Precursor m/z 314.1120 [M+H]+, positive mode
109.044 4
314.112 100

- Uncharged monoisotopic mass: 313.1049
- Possible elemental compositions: C17H16FN3S (-0.6 ppm), C15H18F2NO2P (+1.3 ppm), C14H17F2N3OS (-4.2 ppm); 25 CHNOPSFCl formulas within 5 ppm
- Top-ranked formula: C17H16FN3S
- Give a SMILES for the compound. c1(F)ccc(CNc2ncnc3sc4c(c23)CCCC4)cc1
- Instrument: Orbitrap ID-X
- Which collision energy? NCE 20%
